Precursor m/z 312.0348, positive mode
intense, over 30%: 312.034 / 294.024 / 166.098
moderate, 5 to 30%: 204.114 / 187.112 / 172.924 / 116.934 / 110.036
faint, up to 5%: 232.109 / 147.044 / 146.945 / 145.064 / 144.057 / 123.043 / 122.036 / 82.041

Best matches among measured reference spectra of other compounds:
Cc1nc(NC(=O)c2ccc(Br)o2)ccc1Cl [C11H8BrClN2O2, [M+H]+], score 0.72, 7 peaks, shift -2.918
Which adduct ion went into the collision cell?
[M+H]+
Proposed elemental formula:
C12H14BrN3O2
Give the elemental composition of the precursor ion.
C12H15BrN3O2+
What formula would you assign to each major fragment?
294.024 C12H13BrN3O+, 172.924 C5H2BrO2+, 166.098 C8H12N3O+, 116.934 C3H2Br+, 110.036 C4H4N3O+
How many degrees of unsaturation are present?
7
Deduced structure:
CCCCc1cc(NC(=O)c2ccc(Br)o2)[nH]n1
Instrument:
Bruker timsTOF Pro 2
CE:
stepped 20/40/60 eV
Collision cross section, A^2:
168.0
